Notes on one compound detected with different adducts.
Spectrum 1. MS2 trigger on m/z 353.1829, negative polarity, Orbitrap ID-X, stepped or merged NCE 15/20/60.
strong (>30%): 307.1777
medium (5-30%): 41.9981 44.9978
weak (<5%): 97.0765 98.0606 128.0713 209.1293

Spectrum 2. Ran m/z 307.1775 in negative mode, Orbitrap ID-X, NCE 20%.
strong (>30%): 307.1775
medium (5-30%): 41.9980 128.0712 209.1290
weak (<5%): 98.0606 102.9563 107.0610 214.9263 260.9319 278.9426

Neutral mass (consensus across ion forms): 308.1847 from 353.1829 as [M+HCOO]-; 308.1848 from 307.1775 as [M-H]-
Question: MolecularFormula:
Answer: C15H24N4O3
Question: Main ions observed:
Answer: from the [M-H]- precursor, 209.1290 C11H17N2O2-, 41.9980 CNO-
Question: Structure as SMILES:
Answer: CCNC(=O)N1CCCCC1c1nnc(C2CCOCC2)o1
